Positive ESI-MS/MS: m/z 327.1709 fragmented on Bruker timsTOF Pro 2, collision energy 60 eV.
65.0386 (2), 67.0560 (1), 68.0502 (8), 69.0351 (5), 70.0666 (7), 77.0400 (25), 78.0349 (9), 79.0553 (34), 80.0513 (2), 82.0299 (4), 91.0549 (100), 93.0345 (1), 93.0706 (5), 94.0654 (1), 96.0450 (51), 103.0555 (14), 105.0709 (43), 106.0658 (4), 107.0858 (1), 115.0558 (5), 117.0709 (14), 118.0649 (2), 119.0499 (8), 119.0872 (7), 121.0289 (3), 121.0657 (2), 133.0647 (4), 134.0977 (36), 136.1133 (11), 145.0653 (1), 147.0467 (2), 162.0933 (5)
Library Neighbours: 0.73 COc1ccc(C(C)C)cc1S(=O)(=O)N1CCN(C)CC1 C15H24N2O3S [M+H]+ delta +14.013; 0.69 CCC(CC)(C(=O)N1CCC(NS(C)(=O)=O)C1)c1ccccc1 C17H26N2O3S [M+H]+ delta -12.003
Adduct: [M+H]+
Formula: C19H22N2O3
Fragments: 105.0709 C8H9+, 96.0450 C5H6NO+, 91.0549 C7H7+
Smiles: O=C(NCC1COc2ccccc2O1)N1CC2C3C=CC(C3)C2C1
Name: (2R,6S)-N-[(2,3-dihydro-1,4-benzodioxin-2-yl)methyl]-4-azatricyclo[5.2.1.0,2,6]dec-8-ene-4-carboxamide
